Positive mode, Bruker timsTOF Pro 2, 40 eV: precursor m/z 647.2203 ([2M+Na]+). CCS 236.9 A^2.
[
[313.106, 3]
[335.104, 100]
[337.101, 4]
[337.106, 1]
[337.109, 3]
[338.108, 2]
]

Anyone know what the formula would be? C14H20N2O4S
